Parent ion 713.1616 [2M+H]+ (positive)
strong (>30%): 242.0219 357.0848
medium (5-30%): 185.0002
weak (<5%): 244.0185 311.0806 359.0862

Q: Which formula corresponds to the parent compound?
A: C15H17ClN2O6
Q: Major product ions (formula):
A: 357.0848 C15H18ClN2O6+, 242.0219 C10H9ClNO4+, 185.0002 C8H6ClO3+
Q: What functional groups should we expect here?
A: carboxylic acid, amide, methoxy, benzene ring, pyrrolidine, aryl chloride
Q: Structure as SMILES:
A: COc1cc(C(=O)N2CCCC2C(=O)O)cc(Cl)c1OCC(N)=O
Q: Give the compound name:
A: (2R)-1-[4-(carbamoylmethoxy)-3-chloro-5-methoxybenzoyl]pyrrolidine-2-carboxylic acid
Q: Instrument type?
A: Bruker timsTOF Pro 2
Q: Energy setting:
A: 40 eV
Q: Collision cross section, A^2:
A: 245.6
